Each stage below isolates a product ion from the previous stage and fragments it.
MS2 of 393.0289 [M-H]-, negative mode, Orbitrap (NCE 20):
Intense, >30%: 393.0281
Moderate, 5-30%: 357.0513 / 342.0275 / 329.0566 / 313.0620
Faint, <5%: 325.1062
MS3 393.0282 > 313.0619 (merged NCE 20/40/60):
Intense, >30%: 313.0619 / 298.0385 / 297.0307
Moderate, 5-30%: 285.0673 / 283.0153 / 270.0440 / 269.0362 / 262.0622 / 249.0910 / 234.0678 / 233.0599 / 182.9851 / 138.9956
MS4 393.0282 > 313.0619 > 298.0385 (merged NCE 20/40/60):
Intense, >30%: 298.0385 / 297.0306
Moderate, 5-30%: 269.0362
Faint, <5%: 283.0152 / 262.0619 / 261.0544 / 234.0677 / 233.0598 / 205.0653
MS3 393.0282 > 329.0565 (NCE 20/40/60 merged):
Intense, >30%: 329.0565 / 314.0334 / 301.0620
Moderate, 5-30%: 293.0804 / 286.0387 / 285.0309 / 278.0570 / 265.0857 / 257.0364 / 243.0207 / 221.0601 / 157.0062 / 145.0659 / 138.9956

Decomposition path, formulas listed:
C19H15Cl2O5- -(CHClO2)-> C18H14ClO3- -(CH3)-> C17H11ClO3-
C19H15Cl2O5- -(CHClO)-> C18H14ClO4-
What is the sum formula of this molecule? C19H16Cl2O5. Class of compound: Phenylpropanoids and polyketides / Depsides and depsidones. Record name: Ustin II. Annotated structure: CC=C(C)c1c(Cl)c(O)c(C)c2c1Oc1cc(O)c(Cl)c(C)c1C(=O)O2.
